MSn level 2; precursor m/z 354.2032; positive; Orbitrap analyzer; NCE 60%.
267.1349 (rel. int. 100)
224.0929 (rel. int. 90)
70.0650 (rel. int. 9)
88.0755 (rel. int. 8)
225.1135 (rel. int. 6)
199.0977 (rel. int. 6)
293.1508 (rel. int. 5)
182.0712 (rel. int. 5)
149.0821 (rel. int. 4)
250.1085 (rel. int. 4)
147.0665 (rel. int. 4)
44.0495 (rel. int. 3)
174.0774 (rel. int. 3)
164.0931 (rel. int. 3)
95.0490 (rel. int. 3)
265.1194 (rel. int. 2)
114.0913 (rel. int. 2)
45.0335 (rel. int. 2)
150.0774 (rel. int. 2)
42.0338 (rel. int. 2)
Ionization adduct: [M+H]+
Calculate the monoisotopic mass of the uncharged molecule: 353.1964
Formulas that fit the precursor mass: C18H31N3S2 (0.0 ppm), C18H23N7O (-1.4 ppm), C17H27N3O5 (+2.4 ppm), C20H32ClNS (+4.3 ppm), C15H24FN7O2 (-4.6 ppm); 18 CHNOPSFCl formulas within 5 ppm
Candidate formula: C18H23N7O
Formula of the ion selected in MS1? C18H24N7O+
Fragment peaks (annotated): 293.1508 C16H17N6+; 267.1349 C14H15N6+; 250.1085 C14H12N5+; 224.0929 C12H10N5+; 88.0755 C4H10NO+; 70.0650 C4H8N+; 44.0495 C2H6N+
Please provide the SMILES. Cn1ncc2c(Nc3ccccc3)nc(N3CCN(CCO)CC3)nc21
